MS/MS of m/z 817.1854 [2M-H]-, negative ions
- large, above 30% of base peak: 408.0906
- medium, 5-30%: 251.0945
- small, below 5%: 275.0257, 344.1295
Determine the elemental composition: C18H15N7O3S. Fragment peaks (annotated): 251.0945 C14H11N4O-. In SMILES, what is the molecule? c1cccc2c1nnn2CC(=O)Nc1ccc(S(=O)(=O)Nc2ncccn2)cc1. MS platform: Bruker timsTOF Pro 2. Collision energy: 20/40/60 eV combined. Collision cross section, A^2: 262.9.
